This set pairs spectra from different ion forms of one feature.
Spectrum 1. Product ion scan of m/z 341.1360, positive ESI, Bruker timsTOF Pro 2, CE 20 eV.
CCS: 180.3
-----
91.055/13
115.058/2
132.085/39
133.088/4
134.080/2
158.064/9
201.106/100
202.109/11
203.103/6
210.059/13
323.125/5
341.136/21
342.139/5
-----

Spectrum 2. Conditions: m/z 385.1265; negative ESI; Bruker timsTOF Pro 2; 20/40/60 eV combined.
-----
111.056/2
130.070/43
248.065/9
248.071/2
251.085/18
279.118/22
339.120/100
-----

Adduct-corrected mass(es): 340.1287 from 341.1360 as [M+H]+; 340.1283 from 385.1265 as [M+HCOO]-.
Formula: C16H24N2O2S2
Fragments: from the [M+HCOO]- precursor, 339.120 C16H23N2O2S2-, 279.118 C14H19N2O2S-, 251.085 C12H15N2O2S-, 248.065 C9H16N2O2S2-, 130.070 C6H12NS-
Smiles: CC1(C)CN(C(=O)NCCS(=O)Cc2ccccc2)CCS1
